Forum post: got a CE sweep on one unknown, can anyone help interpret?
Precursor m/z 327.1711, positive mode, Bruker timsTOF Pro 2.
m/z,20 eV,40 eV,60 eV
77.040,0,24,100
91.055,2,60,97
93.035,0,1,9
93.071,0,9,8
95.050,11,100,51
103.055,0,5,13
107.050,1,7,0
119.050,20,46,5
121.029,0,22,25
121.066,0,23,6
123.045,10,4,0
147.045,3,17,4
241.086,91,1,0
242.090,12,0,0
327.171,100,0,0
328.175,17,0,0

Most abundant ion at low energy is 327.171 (C19H23N2O3+); at high energy it is 77.040 (C6H5+).
Adduct: [M+H]+
Fragments: 241.086 C15H13O3+; 147.045 C9H7O2+; 121.066 C8H9O+; 121.029 C7H5O2+; 119.050 C8H7O+; 103.055 C8H7+; 95.050 C6H7O+; 91.055 C7H7+
Formula: C19H22N2O3
Smiles: c1ccccc1OCCOc1ccccc1C(=O)N1CCC(N)C1
